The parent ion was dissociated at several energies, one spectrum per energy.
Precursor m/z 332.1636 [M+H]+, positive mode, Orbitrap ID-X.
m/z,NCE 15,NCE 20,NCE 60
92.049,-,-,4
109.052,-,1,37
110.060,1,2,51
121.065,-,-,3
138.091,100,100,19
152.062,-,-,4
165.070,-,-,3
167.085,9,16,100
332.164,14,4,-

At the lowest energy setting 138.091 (C8H12NO+) is the base peak; at the highest, 167.085 (C13H11+) is.
1. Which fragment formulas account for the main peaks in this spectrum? 167.085 C13H11+, 138.091 C8H12NO+, 110.060 C6H8NO+, 109.052 C6H7NO+
2. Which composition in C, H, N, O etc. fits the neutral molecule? C22H21NO2
3. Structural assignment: c1(CC(=O)Nc2ccccc2OCC)ccc(-c2ccccc2)cc1
